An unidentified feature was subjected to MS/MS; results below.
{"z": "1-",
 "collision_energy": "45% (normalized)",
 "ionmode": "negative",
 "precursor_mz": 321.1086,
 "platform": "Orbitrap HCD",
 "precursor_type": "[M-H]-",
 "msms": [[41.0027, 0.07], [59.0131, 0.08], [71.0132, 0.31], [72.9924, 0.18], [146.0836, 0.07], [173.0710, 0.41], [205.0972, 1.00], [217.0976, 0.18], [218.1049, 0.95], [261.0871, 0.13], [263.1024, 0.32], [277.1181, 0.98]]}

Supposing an [M-H]- ion, M works out to 321.1086 + 1.0073 = 322.1159 Da.
Candidates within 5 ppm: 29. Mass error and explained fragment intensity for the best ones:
C11H22F3O5P +0.6 ppm, 95%
C9H19N6O5P +1.3 ppm, 100%
C15H18N2O6 -1.9 ppm, 100%
C7H21F2N6O2PS +2.0 ppm, 100%
C16H19FN2O2S +2.3 ppm, 93%
Candidate C15H18N2O6 preferred (-1.9 ppm, RDBE 8); candidates such as C9H19N6O5P achieve the same coverage only with more heteroatom kinds.
Which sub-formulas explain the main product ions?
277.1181 C14H17N2O4-, loss of carbon dioxide (CO2)
263.1024 C13H15N2O4-, loss of C2H2O2
261.0871 C13H13N2O4-, loss of acetic acid (C2H4O2)
217.0976 C12H13N2O2-, loss of C3H4O4
205.0972 C11H13N2O2-, loss of C4H4O4
173.0710 C10H9N2O-, loss of C5H8O5
72.9924 C2HO3-, loss of C13H16N2O3
71.0132 C3H3O2-, loss of C12H14N2O4
59.0131 C2H3O2-, loss of C13H14N2O4; acetate or sugar cross-ring ion
Product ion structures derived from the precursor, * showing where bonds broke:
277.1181 *COCC(=O)Nc1ccc2c(c1)CCCN2C(=O)OC
205.0972 *Nc1ccc2c(c1)CCCN2C(=O)OC
72.9924 *OCC(=O)O
The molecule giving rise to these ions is COC(=O)N1CCCc2cc(NC(=O)COCC(=O)O)ccc21 (C15H18N2O6).
